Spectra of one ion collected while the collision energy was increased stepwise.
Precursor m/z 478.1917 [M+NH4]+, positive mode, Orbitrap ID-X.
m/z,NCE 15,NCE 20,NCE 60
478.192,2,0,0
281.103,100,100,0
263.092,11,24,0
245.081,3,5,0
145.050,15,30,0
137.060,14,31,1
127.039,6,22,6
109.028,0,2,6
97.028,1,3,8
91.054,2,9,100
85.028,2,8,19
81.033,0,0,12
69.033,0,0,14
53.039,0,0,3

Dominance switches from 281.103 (C14H17O6+) to 91.054 (C7H7+) across the collision energy range.
Fragments	281.103 C14H17O6+; 263.092 C14H15O5+; 145.050 C6H9O4+; 137.060 C8H9O2+; 127.039 C6H7O3+; 91.054 C7H7+; 85.028 C4H5O2+; 81.033 C5H5O+
Formula	C20H28O12
Smiles	O=C(Cc1ccccc1)OCC1OC(OC2OC(CO)C(O)C(O)C2O)C(O)C(O)C1O
